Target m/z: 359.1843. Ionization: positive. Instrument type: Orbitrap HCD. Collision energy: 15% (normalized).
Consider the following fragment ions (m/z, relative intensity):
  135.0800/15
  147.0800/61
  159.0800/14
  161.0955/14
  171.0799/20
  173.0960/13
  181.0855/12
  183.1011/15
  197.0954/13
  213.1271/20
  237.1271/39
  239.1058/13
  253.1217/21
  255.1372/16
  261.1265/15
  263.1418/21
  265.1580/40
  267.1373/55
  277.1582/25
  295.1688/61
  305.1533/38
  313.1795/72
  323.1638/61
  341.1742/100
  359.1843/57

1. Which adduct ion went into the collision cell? [M+H]+
2. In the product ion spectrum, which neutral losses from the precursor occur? H2O (water) to 341.1742
3. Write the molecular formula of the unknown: C21H26O5
4. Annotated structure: CC12C=CC(=O)C=C1CCC1C2C(=O)CC2(C)C1CCC2(O)C(=O)CO
5. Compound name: prednisone
